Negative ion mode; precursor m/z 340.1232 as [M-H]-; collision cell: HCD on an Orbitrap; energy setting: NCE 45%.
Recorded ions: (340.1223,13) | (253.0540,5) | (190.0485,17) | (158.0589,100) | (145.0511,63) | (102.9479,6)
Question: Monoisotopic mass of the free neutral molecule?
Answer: 341.1310
Question: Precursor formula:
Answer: C17H18N5OS-
Question: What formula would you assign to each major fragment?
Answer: 253.0540 C13H9N4S-, 158.0589 C8H6N4-, 145.0511 C7H5N4-
Question: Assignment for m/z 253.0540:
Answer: C13H9N4S-
Question: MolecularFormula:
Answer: C17H19N5OS
Question: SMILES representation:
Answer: c1cnc2ncnc(NCC(c3ccsc3)N3CCOCC3)c2c1
